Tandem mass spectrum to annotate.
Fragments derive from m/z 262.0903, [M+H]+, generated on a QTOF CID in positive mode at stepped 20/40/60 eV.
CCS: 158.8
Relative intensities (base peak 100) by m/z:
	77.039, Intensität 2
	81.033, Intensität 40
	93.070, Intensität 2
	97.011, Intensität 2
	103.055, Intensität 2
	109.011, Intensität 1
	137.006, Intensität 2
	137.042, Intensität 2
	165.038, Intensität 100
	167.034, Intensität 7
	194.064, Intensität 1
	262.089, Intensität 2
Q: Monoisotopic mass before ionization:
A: 261.0823
Q: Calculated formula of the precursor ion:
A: C14H16NO2S+
Q: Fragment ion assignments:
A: 165.038 C9H9OS+, 81.033 C5H5O+
Q: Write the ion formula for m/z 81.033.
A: C5H5O+
Q: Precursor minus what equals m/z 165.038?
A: C5H7NO
Q: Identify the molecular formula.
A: C14H15NO2S
Q: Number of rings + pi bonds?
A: 8
Q: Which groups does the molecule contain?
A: amide, furan, thiophene
Q: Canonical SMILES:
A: c1c(C(=O)NCc2ccco2)sc2c1CCCC2
